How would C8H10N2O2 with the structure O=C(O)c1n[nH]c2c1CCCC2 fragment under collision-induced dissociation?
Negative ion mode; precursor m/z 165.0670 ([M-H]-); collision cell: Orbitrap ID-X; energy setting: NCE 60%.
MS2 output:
tall, >30%: 40.0188 52.0188 66.0344 119.0609 121.0766. medium, 5-30%: 78.0344 93.0453 117.0453.
